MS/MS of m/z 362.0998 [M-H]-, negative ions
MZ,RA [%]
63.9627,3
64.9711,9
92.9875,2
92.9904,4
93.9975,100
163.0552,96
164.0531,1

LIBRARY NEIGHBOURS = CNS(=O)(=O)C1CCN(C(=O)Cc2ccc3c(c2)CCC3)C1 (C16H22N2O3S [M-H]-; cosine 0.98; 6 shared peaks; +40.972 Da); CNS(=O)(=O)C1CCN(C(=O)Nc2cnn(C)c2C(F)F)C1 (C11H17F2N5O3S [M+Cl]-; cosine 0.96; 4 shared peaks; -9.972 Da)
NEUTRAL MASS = 363.1064
FORMULA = C14H19F2N3O4S
RDBE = 6
GROUPS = sulfonamide, urea, benzene ring, pyrrolidine
SMILES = N1(C(=O)NCc2ccc(OC(F)F)cc2)CCC(S(=O)(=O)NC)C1
INSTRUMENT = Bruker timsTOF Pro 2
COLLISION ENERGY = 40 eV
CCS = 177.0
